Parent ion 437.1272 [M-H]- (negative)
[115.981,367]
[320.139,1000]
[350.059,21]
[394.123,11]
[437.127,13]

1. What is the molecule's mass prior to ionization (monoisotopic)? 438.1362
2. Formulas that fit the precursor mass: C26H14N8 (+0.8 ppm), C21H24ClFN2O5 (-3.0 ppm), C22H22N4O4S (-3.9 ppm); 127 CHNOPSFCl formulas within 5 ppm
3. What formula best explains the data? C22H22N4O4S
4. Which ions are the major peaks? 320.139 C19H18N3O2-, 115.981 C3H2NO2S-
5. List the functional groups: lactam; imide; tertiary amine; thioether; benzene ring; morpholine
6. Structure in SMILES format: O=C1Nc2ccc(CN3C(=O)CSC3=O)cc2C1=Cc1cc(CN2CCOCC2)c[nH]1
7. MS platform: Orbitrap ID-X
8. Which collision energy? NCE 30%
